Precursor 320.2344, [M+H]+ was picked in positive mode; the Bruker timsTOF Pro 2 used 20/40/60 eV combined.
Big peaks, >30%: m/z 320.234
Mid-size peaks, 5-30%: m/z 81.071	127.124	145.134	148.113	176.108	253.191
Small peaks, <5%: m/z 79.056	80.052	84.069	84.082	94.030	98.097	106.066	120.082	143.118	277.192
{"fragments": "176.108 C11H14NO+; 145.134 C7H17N2O+; 81.071 C6H9+", "formula": "C18H29N3O2", "smiles": "CC(O)CN1CCN(C(=O)C2CCC(n3cccc3)CC2)CC1"}
